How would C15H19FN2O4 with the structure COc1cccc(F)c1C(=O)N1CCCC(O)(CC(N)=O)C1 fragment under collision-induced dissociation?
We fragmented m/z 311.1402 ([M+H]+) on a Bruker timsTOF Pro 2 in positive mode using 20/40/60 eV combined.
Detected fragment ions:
95.0294 3 C6H4F+
97.0458 3 C6H6F+
110.0166 13 C6H3FO+
138.0116 13 C7H3FO2+
153.0351 100 C8H6FO2+
276.1036 14 C15H15FNO3+
293.1301 13 C15H18FN2O3+
311.1408 5 C15H20FN2O4+
